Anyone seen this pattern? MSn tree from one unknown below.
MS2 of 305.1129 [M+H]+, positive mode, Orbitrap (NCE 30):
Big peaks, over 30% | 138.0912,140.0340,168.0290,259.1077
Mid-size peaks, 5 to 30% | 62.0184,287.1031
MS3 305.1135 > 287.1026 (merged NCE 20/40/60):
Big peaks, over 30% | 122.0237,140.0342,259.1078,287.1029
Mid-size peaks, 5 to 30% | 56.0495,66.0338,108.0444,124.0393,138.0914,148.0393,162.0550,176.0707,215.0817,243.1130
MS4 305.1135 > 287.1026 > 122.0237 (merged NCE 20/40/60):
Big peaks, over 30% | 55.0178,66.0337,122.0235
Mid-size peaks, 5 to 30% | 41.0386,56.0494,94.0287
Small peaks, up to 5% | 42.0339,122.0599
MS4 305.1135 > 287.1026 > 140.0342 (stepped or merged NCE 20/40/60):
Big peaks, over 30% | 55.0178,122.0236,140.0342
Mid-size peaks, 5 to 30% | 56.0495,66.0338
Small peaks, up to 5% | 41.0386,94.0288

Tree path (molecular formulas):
C15H17N2O5+ -(H2O)-> C15H15N2O4+ -(C9H11NO2)-> C6H4NO2+
C15H17N2O5+ -(H2O)-> C15H15N2O4+ -(C9H9NO)-> C6H6NO3+
formula	C15H16N2O5
smiles	CCOc1ccc(NC(=O)CCc2ocnc2C(=O)O)cc1
